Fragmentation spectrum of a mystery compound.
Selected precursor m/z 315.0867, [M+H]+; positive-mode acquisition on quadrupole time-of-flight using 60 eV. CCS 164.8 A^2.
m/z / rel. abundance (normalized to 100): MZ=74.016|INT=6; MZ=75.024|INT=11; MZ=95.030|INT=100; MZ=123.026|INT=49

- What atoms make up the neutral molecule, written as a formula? C13H10F4N4O
- Exam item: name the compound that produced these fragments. 7-(4-fluorobenzoyl)-3-(trifluoromethyl)-5H,6H,7H,8H-[1,2,4]triazolo[4,3-a]pyrazine
- Write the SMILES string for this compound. C1Cn2c(nnc2C(F)(F)F)CN1C(=O)c1ccc(F)cc1
